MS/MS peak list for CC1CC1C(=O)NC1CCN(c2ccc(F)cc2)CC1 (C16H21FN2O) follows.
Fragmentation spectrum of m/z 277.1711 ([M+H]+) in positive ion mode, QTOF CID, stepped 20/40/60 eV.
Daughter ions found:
83.0503 18
95.0303 2
122.0411 4
124.0565 12
150.0723 5
166.1236 9
176.0881 2
178.1036 54
195.1300 11
277.1718 100
Collision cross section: 166.1
